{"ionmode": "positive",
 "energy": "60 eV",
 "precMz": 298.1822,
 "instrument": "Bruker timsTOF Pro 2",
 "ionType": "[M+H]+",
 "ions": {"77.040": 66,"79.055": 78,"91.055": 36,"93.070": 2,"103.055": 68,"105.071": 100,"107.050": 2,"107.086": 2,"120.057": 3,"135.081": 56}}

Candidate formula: C16H24FNO3
Molecular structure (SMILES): c1(COCC)cc(CN2CC(F)CC2CO)ccc1OC
State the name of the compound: [(2S,4S)-1-{[3-(ethoxymethyl)-4-methoxyphenyl]methyl}-4-fluoropyrrolidin-2-yl]methanol
